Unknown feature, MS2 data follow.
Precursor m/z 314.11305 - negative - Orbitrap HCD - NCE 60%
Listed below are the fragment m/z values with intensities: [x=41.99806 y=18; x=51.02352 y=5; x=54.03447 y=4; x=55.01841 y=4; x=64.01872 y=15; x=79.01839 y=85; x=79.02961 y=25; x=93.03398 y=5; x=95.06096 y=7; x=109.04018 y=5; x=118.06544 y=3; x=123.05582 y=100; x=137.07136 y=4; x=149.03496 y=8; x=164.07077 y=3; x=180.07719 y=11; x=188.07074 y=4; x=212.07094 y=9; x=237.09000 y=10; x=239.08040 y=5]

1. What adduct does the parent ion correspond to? [M-H]-
2. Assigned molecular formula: C16H17N3O4
3. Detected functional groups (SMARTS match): carboxylic acid, amide, benzene ring
4. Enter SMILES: Cc1n[nH]c(=O)c(C(=O)N(C)Cc2ccc(C(=O)O)cc2)c1C
